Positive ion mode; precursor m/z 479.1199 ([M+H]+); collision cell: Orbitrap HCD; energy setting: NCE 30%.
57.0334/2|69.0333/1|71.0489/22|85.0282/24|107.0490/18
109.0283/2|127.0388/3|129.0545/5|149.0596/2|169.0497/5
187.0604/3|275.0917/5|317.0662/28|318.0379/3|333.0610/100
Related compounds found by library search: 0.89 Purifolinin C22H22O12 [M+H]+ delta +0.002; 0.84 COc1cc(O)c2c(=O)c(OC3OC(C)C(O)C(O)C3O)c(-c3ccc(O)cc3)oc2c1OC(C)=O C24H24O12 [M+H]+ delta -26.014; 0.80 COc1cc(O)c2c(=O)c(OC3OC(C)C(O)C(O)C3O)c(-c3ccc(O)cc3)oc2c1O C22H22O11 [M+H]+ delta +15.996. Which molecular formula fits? C22H22O12. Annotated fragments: 333.0610 C16H13O8+, 318.0379 C15H10O8+, 317.0662 C16H13O7+, 129.0545 C6H9O3+, 107.0490 C7H7O+, 85.0282 C4H5O2+, 71.0489 C4H7O+.
